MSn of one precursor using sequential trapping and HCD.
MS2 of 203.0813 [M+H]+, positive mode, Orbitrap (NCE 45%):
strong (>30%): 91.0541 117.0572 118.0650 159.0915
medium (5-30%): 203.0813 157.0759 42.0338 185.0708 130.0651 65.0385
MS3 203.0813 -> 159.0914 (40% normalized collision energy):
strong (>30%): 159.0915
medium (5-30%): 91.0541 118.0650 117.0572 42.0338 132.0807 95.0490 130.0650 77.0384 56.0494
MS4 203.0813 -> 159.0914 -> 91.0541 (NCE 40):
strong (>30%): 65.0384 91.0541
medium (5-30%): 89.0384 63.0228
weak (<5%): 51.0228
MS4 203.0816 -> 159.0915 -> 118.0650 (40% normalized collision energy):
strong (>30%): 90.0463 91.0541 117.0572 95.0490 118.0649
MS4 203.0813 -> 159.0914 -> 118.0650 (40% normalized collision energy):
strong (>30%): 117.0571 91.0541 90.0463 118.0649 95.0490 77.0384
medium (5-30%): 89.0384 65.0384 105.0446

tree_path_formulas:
C11H11N2O2+ -(CO2)-> C10H11N2+ -(C2H3N)-> C8H8N+
C11H11N2O2+ -(CO2)-> C10H11N2+ -(C2H3N)-> C8H8N+
Q: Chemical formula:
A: C11H10N2O2
Q: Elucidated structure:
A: Cc1ccn(-c2cccc(C(=O)O)c2)n1
Q: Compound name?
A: 3-(3-methyl-1H-pyrazol-1-yl)benzoic acid
